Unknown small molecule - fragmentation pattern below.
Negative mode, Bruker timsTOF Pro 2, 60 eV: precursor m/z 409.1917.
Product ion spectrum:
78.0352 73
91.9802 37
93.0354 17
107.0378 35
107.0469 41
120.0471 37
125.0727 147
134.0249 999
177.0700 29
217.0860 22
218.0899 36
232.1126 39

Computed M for [M-H]-: 409.1917 + 1.0073 = 410.1990
Accurate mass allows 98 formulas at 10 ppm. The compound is C19H30N4O4S (+0.5 ppm, 7 rings plus double bonds).
Annotated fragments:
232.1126 C9H18N3O2S-, loss of C10H11NO2
134.0249 C7H4NO2-, loss of C12H25N3O2S
125.0727 C6H9N2O-, loss of C13H20N2O3S
120.0471 C7H6NO-, loss of C12H23N3O3S
91.9802 CH2NO2S-, loss of C18H27N3O2
78.0352 C5H4N-, loss of C14H25N3O4S
Candidate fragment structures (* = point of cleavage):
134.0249 *Oc1ccc(NC(*)=O)cc1
125.0727 *C(=O)CN1CCN(*)CC1
120.0471 *Nc1ccc(OC)cc1
This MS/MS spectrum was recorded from c1cc(NC(=O)CN2CCN(S(=O)(=O)N3CCCCCC3)CC2)ccc1OC, which has the formula C19H30N4O4S.
